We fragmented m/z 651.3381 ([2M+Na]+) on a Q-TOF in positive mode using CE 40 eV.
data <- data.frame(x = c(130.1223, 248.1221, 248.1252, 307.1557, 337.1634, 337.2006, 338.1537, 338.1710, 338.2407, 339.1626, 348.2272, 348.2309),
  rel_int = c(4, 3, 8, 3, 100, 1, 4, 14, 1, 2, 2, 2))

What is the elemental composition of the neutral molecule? C17H22N4O2
Note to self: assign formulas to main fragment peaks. 337.1634 C17H22N4NaO2+
List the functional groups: amide, benzene ring
2D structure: CC(C)c1nnc(CNC(=O)C2OCCc3ccccc32)n1C
